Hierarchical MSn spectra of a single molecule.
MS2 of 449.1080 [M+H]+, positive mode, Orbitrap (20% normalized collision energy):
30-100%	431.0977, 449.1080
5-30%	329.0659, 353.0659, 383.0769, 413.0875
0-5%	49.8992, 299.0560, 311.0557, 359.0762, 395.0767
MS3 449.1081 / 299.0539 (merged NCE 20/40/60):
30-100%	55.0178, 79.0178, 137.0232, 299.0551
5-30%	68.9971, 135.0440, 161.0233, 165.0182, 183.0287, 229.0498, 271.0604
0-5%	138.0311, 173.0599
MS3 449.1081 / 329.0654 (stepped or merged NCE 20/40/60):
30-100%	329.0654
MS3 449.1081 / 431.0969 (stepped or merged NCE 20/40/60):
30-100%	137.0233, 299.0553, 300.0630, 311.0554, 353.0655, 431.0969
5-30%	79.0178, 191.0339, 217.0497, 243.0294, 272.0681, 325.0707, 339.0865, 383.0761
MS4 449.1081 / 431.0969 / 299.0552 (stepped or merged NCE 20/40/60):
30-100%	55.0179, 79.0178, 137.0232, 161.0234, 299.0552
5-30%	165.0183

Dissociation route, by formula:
C21H21O11+, minus C5H10O5 gives C16H11O6+
C21H21O11+, minus C4H8O4 gives C17H13O7+
C21H21O11+, minus H2O gives C21H19O10+, minus C5H8O4 gives C16H11O6+
Formula: C21H20O11
Class: Phenylpropanoids and polyketides > Flavonoids > Flavonoid glycosides
Smiles: O=c1cc(-c2ccc(O)c(O)c2)oc2c(C3OC(CO)C(O)C(O)C3O)c(O)cc(O)c12
Name: Orientin
